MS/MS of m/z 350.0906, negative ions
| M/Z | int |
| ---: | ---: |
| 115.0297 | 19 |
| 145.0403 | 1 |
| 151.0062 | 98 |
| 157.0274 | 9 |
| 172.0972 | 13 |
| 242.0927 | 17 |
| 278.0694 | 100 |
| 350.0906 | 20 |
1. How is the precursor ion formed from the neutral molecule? [M-H]-
2. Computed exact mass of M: 351.0986
3. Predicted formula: C16H18ClN3O4
4. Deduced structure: O=C(O)CCN(CC1CCCO1)C(=O)c1cnn2cccc(Cl)c12
5. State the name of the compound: 3-(1-{4-chloropyrazolo[1,5-a]pyridin-3-yl}-N-[(oxolan-2-yl)methyl]formamido)propanoic acid
6. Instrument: Orbitrap ID-X
7. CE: merged NCE 20/30/60
